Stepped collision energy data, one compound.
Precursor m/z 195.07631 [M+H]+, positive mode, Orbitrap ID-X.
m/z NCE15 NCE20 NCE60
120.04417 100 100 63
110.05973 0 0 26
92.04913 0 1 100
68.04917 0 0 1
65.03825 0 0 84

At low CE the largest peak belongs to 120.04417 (C7H6NO+); by high CE, 92.04913 (C6H6N+) is largest.
Question: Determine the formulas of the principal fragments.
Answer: 120.04417 C7H6NO+, 92.04913 C6H6N+
Question: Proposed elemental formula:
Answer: C9H10N2O3
Question: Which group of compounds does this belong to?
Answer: Benzene and substituted derivatives / Benzoic acids and derivatives
Question: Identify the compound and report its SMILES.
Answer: Nc1ccc(C(=O)NCC(=O)O)cc1
Question: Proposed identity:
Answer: 4-Aminohippuric acid
Question: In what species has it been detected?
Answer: Daphnia magna
